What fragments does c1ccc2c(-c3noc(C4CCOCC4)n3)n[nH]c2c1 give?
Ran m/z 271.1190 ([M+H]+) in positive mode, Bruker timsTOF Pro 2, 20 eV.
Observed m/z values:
(67.0548,0.09) (85.0651,0.55) (113.0599,0.06) (159.0672,1.00) (271.1194,0.35)
